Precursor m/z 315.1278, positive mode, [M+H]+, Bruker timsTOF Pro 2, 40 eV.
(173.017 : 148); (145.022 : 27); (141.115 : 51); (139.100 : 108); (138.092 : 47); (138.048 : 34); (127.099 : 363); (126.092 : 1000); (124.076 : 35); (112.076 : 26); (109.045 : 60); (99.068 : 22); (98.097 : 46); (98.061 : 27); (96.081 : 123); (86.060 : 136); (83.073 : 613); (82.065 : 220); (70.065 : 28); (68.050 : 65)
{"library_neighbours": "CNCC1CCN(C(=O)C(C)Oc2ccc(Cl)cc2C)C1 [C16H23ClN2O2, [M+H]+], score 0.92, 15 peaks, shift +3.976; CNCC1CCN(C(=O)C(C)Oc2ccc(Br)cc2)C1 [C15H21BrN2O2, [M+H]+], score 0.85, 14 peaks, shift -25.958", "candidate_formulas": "C11H21F2N2O4P (-0.6 ppm), C15H20ClFN2O2 (+2.5 ppm), C14H20FN2O3P (+3.1 ppm), C14H25Cl2FO2 (-3.3 ppm), C15H22O5S (+5.5 ppm); 44 CHNOPSFCl formulas within 10 ppm", "formula": "C15H20ClFN2O2", "diagnostic_ions": "109.045 = fluorobenzyl", "groups": "amide, secondary amine, benzene ring, pyrrolidine, aryl fluoride, aryl chloride", "smiles": "CNCC1CCN(C(=O)C(C)Oc2ccc(F)cc2Cl)C1", "name": "2-(2-chloro-4-fluorophenoxy)-1-{3-[(methylamino)methyl]pyrrolidin-1-yl}propan-1-one"}
